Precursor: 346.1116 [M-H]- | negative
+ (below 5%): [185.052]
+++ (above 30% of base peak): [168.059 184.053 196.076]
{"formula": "C18H21NO4S", "smiles": "COc1ccc(-c2ccc(S(=O)(=O)NCC3CCCO3)cc2)cc1", "instrument": "Bruker timsTOF Pro 2", "collision_energy": "60 eV", "ccs": "192.6"}
